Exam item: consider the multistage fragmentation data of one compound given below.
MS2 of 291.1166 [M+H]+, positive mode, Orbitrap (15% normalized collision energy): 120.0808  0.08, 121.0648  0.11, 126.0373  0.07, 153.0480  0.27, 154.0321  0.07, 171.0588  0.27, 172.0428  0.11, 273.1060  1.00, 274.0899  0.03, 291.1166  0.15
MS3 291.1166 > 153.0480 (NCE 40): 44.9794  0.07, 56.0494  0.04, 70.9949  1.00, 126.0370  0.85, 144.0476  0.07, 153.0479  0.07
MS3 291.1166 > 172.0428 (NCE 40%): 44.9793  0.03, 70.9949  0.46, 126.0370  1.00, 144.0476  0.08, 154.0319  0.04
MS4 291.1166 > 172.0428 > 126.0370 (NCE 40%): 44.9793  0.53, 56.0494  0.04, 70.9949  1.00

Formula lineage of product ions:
C15H19N2O2S+ -(C8H10O2)-> C7H9N2S+
{"formula": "C15H18N2O2S", "smiles": "CCc1nc(CC(=O)NC(CO)c2ccccc2)cs1"}
